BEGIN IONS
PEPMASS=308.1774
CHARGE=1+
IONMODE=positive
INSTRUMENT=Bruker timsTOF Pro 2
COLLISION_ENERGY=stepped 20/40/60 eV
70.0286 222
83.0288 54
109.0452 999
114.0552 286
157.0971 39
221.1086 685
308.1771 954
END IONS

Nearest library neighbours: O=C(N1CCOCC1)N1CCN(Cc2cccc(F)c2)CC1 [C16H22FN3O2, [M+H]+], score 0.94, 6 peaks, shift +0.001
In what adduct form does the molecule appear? [M+H]+
What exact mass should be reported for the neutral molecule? 307.1696
Formula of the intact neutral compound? C16H22FN3O2
Assigned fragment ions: 221.1086 C12H14FN2O+; 157.0971 C7H13N2O2+; 114.0552 C5H8NO2+; 109.0452 C7H6F+; 70.0286 C3H4NO+
Which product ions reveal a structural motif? 109.0452 = fluorobenzyl
Any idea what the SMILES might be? O=C(N1CCOCC1)N1CCN(Cc2ccccc2F)CC1
State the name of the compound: 4-{4-[(2-fluorophenyl)methyl]piperazine-1-carbonyl}morpholine
